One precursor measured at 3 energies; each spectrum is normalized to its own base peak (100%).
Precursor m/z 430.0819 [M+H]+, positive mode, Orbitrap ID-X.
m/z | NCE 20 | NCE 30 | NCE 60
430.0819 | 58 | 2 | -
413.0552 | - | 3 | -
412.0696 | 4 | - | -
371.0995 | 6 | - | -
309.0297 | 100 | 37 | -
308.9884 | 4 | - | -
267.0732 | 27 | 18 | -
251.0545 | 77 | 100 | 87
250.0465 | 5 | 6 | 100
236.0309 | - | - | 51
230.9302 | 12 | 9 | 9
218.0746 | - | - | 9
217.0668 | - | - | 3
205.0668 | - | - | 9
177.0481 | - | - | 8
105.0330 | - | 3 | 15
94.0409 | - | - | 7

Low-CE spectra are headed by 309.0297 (C12H13N4S3+); high-CE spectra are headed by 250.0465 (C11H12N3S2+).
So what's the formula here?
C19H19N5OS3
Give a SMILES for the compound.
CSc1nc(NNC(=S)NC(=O)c2ccccc2)c2c3c(sc2n1)CCCC3
